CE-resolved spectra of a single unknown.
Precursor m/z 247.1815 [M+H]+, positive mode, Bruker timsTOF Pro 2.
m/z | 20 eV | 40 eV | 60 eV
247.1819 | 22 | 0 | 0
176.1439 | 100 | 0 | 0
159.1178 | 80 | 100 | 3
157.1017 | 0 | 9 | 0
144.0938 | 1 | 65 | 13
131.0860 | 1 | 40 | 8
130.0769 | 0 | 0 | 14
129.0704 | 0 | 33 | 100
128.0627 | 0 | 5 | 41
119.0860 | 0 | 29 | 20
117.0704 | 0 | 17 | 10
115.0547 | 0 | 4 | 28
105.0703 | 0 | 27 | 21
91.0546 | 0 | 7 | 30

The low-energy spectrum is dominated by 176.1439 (C12H18N+), the high-energy spectrum by 129.0704 (C10H9+).
{"formula": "C15H22N2O", "smiles": "C(=O)(C(C)N)N1CCCC1c1cc(C)ccc1C", "name": "2-amino-1-[2-(2,5-dimethylphenyl)pyrrolidin-1-yl]propan-1-one"}
